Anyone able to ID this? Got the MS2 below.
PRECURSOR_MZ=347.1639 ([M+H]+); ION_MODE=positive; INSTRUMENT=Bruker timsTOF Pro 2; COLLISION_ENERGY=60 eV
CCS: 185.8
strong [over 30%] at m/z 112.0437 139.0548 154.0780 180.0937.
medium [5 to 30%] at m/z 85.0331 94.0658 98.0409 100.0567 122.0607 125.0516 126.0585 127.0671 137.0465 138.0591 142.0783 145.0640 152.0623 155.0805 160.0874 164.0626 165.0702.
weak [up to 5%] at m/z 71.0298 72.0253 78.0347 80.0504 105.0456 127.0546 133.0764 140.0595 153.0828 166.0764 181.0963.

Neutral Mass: 346.1554
Precursor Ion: C16H20FN6O2+
Fragments: 180.0937 C9H11FN3+; 154.0780 C7H9FN3+; 112.0437 C5H5FN2+
Formula: C16H19FN6O2
Smiles: CCc1ncnc(N2CC(N3CC(c4nc(C)no4)CC3=O)C2)c1F
